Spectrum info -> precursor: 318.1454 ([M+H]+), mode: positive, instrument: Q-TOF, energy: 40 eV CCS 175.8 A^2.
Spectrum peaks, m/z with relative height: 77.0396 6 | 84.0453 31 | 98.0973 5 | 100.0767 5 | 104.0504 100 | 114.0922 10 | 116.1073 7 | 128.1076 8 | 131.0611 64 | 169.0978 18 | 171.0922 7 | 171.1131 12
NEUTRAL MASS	317.1376
DIAGNOSTIC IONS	100.0767 = methylene-morpholinium, 77.0396 = phenyl
FORMULA	C16H19N3O4
RDBE	9
GROUPS	amide; benzene ring; morpholine
SMILES	CC1CN(C(=O)Cn2nc(-c3ccccc3)oc2=O)C(C)CO1
NAME	3-[2-(2,5-dimethylmorpholin-4-yl)-2-oxoethyl]-5-phenyl-2,3-dihydro-1,3,4-oxadiazol-2-one
